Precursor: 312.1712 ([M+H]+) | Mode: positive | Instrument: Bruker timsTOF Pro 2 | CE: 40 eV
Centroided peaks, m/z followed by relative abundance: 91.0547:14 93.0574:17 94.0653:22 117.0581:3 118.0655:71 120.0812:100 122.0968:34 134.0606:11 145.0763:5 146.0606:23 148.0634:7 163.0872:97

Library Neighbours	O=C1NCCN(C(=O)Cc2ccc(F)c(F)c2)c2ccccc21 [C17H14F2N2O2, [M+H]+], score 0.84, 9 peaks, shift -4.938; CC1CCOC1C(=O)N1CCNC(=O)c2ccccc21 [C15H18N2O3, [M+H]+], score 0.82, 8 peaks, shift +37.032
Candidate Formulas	C10H23ClFN7O (+0.8 ppm), C9H23FN7O2P (+1.4 ppm), C18H21N3O2 (+1.8 ppm), C13H22ClN7 (+4.5 ppm); 26 CHNOPSFCl formulas within 10 ppm
Formula	C18H21N3O2
Groups	amide; aniline nitrogen; benzene ring
Smiles	c1(NCC(=O)N(CC)c2ccccc2)cccc(C(N)=O)c1C
